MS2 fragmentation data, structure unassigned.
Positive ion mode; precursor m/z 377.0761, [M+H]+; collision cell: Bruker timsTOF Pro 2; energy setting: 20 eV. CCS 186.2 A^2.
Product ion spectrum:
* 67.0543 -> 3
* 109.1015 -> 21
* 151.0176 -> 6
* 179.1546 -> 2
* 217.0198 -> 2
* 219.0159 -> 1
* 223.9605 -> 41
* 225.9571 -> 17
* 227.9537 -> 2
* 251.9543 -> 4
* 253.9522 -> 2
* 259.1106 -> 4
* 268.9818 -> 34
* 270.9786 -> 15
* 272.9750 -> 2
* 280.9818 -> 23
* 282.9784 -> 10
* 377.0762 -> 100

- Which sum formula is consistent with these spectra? C15H21ClN2O3S2
- Identify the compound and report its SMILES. CN(CC(=O)NCCC1=CCCCC1)S(=O)(=O)c1ccc(Cl)s1
